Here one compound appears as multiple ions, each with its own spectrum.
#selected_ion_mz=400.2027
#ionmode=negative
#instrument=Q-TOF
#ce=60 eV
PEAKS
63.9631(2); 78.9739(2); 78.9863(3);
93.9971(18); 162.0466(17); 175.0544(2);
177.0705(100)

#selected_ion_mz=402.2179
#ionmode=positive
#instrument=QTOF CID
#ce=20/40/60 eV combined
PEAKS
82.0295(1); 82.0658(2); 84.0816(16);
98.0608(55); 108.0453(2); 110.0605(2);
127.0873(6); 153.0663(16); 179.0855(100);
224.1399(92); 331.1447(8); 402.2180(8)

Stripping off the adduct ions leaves 401.2100 from 400.2027 as [M-H]-; 401.2106 from 402.2179 as [M+H]+.
formula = C17H31N5O4S
fragments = from the [M+H]+ precursor, 331.1447 C13H23N4O4S+, 224.1399 C11H18N3O2+, 153.0663 C7H9N2O2+, 98.0608 C5H8NO+, 84.0816 C5H10N+
smiles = CS(=O)(=O)NC1CCCN(C(=O)NC2CCCN(C(=O)N3CCCC3)C2)C1
